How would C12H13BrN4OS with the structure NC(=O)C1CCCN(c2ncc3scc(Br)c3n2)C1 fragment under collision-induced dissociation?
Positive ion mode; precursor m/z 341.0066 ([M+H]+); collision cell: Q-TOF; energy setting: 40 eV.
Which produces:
323.981   83, 305.969   29, 295.985   999, 267.954   412, 255.954   90, 241.939   332, 230.923   76, 212.913   34
